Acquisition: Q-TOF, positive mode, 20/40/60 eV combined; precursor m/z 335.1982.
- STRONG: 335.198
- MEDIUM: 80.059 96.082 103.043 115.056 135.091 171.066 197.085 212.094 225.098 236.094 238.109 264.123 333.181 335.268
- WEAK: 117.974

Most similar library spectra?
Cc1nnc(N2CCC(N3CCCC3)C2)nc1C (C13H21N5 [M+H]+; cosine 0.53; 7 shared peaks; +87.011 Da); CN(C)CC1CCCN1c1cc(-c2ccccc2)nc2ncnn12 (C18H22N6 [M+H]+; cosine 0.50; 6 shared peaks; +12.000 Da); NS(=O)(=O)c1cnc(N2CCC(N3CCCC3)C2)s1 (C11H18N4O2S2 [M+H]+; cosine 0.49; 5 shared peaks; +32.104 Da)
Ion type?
[M+H]+
What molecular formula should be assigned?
C19H22N6
Which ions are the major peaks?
264.123 C15H14N5+; 238.109 C13H12N5+; 236.094 C13H10N5+; 171.066 C9H7N4+; 96.082 C6H10N+
Suggested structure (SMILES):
c1ccc(-c2cc(N3CCC(N4CCCC4)C3)n3ncnc3n2)cc1
